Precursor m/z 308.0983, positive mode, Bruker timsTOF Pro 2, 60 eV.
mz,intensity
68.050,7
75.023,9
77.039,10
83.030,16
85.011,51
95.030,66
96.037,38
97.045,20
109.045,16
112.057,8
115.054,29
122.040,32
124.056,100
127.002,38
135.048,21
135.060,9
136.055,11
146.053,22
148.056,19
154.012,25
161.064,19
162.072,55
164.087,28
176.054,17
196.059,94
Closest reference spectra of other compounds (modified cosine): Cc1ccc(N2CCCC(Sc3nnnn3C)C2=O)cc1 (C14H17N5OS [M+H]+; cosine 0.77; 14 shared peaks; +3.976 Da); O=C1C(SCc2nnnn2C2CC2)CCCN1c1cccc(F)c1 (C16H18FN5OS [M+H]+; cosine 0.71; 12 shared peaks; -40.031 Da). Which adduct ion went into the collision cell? [M+H]+. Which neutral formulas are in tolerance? C14H20Cl2FNO (+1.4 ppm), C13H14FN5OS (+2.3 ppm), C7H17Cl2F2N7 (+6.4 ppm), C8H17N7O2S2 (+8.2 ppm), C7H14ClF4N7 (-8.2 ppm); 46 CHNOPSFCl formulas within 10 ppm. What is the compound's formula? C13H14FN5OS. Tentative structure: Cn1nnnc1SC1CCCN(c2cccc(F)c2)C1=O.
